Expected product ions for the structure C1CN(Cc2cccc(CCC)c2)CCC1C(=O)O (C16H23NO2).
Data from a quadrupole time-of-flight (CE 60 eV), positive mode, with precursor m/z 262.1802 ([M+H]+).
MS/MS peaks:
strong (>30%): 105.071 91.055 77.039 103.055 79.054 104.062
medium (5-30%): 78.046 133.102 117.071 115.054
weak (<5%): 65.039 131.087 82.065 93.070
